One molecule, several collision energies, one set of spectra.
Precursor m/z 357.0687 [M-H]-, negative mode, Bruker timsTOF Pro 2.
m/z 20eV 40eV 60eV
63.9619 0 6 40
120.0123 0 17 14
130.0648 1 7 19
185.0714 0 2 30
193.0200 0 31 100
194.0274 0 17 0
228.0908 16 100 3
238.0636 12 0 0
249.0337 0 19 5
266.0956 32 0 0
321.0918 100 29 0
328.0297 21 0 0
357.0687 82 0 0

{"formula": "C15H19ClN2O4S", "smiles": "O=C(NCC1CCCO1)c1ccc(Cl)c(S(=O)(=O)NC2CC2)c1"}
